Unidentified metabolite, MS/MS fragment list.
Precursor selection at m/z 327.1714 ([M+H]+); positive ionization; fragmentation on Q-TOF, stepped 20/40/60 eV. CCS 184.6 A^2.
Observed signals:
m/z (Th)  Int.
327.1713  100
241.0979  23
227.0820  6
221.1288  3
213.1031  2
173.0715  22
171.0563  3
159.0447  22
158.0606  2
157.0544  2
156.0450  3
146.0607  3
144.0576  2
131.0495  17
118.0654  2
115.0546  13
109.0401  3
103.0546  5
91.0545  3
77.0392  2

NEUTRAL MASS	326.1630
FRAGMENTS	241.0979 C14H13N2O2+; 227.0820 C13H11N2O2+; 173.0715 C10H9N2O+; 156.0450 C10H6NO+; 131.0495 C9H7O+; 115.0546 C9H7+; 109.0401 C5H5N2O+; 103.0546 C8H7+
DIAGNOSTIC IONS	91.0545 = benzyl/tropylium
FORMULA	C19H22N2O3
RDBE	10
GROUPS	benzene ring
SMILES	CC(C)(C)C1OCCC1c1nnc(C2=Cc3ccccc3OC2)o1
